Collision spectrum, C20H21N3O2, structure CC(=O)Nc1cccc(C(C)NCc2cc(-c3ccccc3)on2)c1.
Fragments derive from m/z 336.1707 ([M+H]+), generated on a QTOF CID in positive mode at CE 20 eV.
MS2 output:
{"mz_array": [120.0812, 162.0916, 175.0870],
 "intensity_array": [11, 100, 59]}
CCS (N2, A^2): 188.9
